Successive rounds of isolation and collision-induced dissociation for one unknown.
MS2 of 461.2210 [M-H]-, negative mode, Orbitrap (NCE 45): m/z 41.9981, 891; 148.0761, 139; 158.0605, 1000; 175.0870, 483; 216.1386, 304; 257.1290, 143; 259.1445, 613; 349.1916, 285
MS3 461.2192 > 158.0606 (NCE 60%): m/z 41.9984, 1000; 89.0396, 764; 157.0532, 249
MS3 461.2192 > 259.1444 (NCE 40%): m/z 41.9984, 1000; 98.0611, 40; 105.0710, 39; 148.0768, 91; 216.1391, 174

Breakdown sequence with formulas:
C26H29N4O4- -(C16H21N3O3)-> C10H8NO-
C26H29N4O4- -(C11H10N2O2)-> C15H19N2O2-
{"formula": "C26H30N4O4", "smiles": "C(=O)(NCc1cccc(C2(C)NC(=O)NC2=O)c1)C1CCCN(C(=O)c2cc(C)cc(C)c2)C1"}
